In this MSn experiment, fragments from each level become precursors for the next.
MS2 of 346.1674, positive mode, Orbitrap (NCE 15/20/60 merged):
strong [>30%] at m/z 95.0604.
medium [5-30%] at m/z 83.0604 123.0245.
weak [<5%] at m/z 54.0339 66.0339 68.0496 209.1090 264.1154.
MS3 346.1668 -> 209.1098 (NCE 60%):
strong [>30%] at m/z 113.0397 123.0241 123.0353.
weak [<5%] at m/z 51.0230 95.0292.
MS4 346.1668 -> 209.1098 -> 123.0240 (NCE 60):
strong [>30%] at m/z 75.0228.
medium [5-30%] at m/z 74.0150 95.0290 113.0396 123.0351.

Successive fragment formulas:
C17H21FN5O2+ -(C6H7N3O)-> C11H14FN2O+ -(C4H10N2)-> C7H4FO+
1. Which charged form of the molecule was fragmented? [M+H]+
2. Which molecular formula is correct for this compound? C17H20FN5O2
3. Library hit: 4-(3-fluorobenzoyl)-N-[(3-methyl-1H-pyrazol-4-yl)methyl]piperazine-1-carboxamide
4. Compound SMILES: Cc1[nH]ncc1CNC(=O)N1CCN(C(=O)c2cccc(F)c2)CC1
